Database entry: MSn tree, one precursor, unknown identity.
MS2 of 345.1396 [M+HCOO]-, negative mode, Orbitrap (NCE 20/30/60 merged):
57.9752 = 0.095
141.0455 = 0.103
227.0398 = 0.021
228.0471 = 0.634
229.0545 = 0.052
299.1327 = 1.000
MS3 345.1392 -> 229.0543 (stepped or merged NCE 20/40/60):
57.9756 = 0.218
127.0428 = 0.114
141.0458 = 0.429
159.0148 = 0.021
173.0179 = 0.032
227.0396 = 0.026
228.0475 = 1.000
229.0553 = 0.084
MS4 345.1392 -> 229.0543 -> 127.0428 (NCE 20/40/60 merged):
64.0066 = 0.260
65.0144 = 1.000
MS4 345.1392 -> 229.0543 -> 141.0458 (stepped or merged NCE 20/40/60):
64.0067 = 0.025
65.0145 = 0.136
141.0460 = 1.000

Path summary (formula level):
C17H21N4O2S- -(C6H12O2)-> C11H9N4S-
{"formula": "C16H20N4S", "smiles": "CC(C)CCSc1nnc(-c2c[nH]c3ccccc23)n1C"}
